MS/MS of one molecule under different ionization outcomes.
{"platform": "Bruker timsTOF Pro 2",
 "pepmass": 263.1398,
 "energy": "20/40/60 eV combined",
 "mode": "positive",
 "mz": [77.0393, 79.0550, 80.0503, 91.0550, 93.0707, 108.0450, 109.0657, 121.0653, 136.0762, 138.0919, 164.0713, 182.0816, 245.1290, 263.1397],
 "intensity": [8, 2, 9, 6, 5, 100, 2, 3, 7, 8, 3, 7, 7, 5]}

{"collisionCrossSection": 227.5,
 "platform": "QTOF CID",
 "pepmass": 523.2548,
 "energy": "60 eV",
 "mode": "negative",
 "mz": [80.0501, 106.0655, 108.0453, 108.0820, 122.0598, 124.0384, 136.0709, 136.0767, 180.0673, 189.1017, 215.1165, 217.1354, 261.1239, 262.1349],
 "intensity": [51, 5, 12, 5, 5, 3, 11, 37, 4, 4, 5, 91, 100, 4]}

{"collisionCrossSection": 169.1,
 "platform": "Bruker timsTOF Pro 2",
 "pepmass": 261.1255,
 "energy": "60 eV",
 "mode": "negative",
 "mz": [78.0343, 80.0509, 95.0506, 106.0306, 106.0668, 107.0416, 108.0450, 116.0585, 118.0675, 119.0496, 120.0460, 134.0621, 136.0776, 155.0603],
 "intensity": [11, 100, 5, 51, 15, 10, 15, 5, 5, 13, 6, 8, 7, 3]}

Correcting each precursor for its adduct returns 262.1325 from 263.1398 as [M+H]+, 262.1310 from 523.2548 as [2M-H]-, 262.1328 from 261.1255 as [M-H]-.
MolecularFormula: C14H18N2O3. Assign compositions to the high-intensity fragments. from the [M+H]+ precursor, 245.1290 C14H17N2O2+, 138.0919 C8H12NO+, 108.0450 C6H6NO+, 80.0503 C5H6N+, 77.0393 C6H5+. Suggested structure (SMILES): Cn1cccc1C(=O)N1CCC2(CC1)CC2C(=O)O. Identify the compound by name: 6-(1-methyl-1H-pyrrole-2-carbonyl)-6-azaspiro[2.5]octane-1-carboxylic acid.
